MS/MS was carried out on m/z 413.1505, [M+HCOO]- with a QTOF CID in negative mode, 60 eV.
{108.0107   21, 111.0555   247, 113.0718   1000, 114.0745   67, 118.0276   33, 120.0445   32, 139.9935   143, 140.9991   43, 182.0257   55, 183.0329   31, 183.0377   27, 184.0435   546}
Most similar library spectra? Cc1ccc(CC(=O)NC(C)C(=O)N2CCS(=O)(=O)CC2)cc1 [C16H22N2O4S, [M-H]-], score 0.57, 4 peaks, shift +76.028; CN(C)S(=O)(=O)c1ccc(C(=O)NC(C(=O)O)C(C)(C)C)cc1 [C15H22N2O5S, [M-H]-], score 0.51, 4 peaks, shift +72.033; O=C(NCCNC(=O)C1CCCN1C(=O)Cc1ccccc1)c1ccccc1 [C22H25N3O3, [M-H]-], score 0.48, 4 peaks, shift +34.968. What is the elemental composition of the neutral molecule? C16H24N4O4S. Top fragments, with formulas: 184.0435 C8H10NO2S-, 113.0718 C5H9N2O-, 111.0555 C5H7N2O-. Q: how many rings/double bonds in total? 7. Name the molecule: 1-{1-[4-(dimethylsulfamoyl)phenyl]ethyl}-3-{[(2S)-5-oxopyrrolidin-2-yl]methyl}urea. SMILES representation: CC(NC(=O)NCC1CCC(=O)N1)c1ccc(S(=O)(=O)N(C)C)cc1.
